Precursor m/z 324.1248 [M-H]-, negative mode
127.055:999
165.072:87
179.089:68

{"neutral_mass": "325.1314", "candidate_formulas": "C19H19NO4 (+2.1 ppm), C9H20FN7O3S (-3.6 ppm), C16H23NO4S (-8.3 ppm), C8H20F4N5O2P (+9.2 ppm); 44 CHNOPSFCl formulas within 10 ppm", "formula": "C19H19NO4", "precursor_ion": "C19H18NO4-", "fragments": "179.089 C14H11-; 165.072 C13H9-; 127.055 C10H7-", "rdbe": "11", "name": "1-{3-[(naphthalen-1-yl)methoxy]azetidine-1-carbonyl}cyclopropane-1-carboxylic acid", "smiles": "O=C(O)C1(C(=O)N2CC(OCc3cccc4ccccc34)C2)CC1", "instrument": "Bruker timsTOF Pro 2", "collision_energy": "60 eV", "ccs": "250.4"}
